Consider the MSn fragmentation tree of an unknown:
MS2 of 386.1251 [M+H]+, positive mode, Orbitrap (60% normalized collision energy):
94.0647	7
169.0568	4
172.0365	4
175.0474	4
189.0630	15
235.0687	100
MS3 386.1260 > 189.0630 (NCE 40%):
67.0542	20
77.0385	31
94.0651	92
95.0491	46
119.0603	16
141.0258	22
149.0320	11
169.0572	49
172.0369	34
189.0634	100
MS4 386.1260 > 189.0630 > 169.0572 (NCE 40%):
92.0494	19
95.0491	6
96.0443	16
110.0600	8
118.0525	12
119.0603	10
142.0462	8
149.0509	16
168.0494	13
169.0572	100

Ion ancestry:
C16H19F3N5OS+ -(C8H11N3OS)-> C8H8F3N2+ -(FH)-> C8H7F2N2+
1. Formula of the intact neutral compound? C16H18F3N5OS
2. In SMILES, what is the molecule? O=C(c1nc(C(F)(F)F)n2c1CCCC2)N1CCN(c2nccs2)CC1
